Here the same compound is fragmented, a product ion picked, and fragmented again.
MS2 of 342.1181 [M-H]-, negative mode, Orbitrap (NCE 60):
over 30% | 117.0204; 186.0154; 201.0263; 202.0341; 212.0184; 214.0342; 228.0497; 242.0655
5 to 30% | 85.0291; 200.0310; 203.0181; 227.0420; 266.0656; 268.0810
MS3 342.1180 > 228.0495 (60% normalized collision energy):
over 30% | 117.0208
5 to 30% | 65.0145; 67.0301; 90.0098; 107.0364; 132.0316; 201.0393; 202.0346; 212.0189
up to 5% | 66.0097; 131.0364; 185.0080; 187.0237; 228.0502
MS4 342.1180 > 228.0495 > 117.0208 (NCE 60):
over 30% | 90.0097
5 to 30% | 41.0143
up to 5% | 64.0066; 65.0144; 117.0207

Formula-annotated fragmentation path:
C14H15F3N5O2- -(C6H10O2)-> C8H5F3N5- -(C3H4F3N)-> C5HN4-
formula	C14H16F3N5O2
smiles	FC(F)(F)c1nc(N2CCOC3(CCCOC3)C2)c2[nH]cnc2n1
